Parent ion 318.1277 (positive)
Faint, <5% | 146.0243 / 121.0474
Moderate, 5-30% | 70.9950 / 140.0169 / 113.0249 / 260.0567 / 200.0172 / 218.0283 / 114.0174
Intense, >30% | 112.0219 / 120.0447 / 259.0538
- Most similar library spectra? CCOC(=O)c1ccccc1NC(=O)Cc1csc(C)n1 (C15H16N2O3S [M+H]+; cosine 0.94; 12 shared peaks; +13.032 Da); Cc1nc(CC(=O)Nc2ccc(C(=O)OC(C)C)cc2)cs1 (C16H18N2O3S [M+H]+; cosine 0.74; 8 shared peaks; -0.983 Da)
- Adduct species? [M+H]+
- Possible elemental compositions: C16H19N3O2S (+2.0 ppm), C15H21ClFNO3 (+3.2 ppm), C12H25ClFNO3S (-7.4 ppm), C9H24N3O5PS (+9.4 ppm); 48 CHNOPSFCl formulas within 10 ppm
- Neutral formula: C16H19N3O2S
- Precursor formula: C16H20N3O2S+
- Assign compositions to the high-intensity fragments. 259.0538 C13H11N2O2S+; 200.0172 C11H6NOS+; 146.0243 C8H4NO2+; 140.0169 C6H6NOS+; 120.0447 C7H6NO+; 112.0219 C5H6NS+
- From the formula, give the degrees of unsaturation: 9
- Which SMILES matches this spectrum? CCCNC(=O)c1ccccc1NC(=O)Cc1csc(C)n1
- MS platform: Bruker timsTOF Pro 2
- Collision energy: 40 eV
- CCS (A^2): 178.4
